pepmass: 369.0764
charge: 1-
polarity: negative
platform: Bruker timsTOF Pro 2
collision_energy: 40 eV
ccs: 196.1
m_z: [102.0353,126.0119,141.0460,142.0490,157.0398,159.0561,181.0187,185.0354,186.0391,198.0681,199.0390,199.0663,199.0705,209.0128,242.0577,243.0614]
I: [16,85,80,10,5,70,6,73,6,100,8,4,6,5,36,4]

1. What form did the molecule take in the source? [M-H]-
2. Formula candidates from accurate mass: C10H21F2O10P (-1.0 ppm), C18H15ClN4O3 (+1.1 ppm), C12H17ClF2N4O5 (-5.1 ppm), C11H18N2O12 (-6.2 ppm); 160 CHNOPSFCl formulas within 10 ppm
3. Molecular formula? C18H15ClN4O3
4. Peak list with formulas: 242.0577 C12H8N3O3-, 198.0681 C11H8N3O-, 185.0354 C10H5N2O2-, 181.0187 C8H6ClN2O-, 159.0561 C9H7N2O-, 141.0460 C9H5N2-, 126.0119 C6H5ClN-, 102.0353 C7H4N-
5. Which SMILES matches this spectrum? Cc1nnc(-c2ccc(C(=O)NCC(=O)Nc3ccc(Cl)cc3)cc2)o1
